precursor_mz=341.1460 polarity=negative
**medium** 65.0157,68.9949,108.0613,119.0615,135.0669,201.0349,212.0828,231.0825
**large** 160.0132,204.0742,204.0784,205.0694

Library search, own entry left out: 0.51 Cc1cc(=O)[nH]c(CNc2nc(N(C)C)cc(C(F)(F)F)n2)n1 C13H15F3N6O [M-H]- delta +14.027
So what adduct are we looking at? [M-H]-
Possible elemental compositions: C13H17F3N8 (+1.3 ppm), C15H32ClO2PS (-4.8 ppm), C18H28ClO2P (+5.1 ppm); 57 CHNOPSFCl formulas within 10 ppm
What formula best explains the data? C13H17F3N8
Fragment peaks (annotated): 135.0669 C6H7N4-; 68.9949 CF3-
What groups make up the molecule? piperidine; pyrimidine; trifluoromethyl
What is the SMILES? CN(C)c1cc(C(F)(F)F)nc(N2CCCC(c3nnn[nH]3)C2)n1
MS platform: Bruker timsTOF Pro 2
CE: 60 eV
CCS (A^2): 180.7
